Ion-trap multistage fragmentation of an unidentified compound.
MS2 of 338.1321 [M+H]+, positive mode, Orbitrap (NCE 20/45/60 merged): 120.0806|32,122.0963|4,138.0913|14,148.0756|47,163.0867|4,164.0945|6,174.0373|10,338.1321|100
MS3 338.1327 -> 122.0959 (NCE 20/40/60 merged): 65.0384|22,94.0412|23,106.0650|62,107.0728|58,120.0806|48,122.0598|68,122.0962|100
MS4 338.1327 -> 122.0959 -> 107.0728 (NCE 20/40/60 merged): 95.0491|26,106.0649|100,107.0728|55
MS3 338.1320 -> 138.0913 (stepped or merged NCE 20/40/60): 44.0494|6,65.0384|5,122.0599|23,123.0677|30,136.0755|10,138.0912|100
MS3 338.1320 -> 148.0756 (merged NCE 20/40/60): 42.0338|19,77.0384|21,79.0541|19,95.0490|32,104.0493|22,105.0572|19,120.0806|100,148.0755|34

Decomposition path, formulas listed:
C19H20N3OS+ -(C11H8N2OS)-> C8H12N+ -(CH3)-> C7H9N+
C19H20N3OS+ -(C10H10N2S)-> C9H10NO+
Question: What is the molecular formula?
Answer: C19H19N3OS
Question: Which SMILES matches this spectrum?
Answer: CN(C)c1cccc(C(=O)NCc2cncc(-c3cccs3)c2)c1
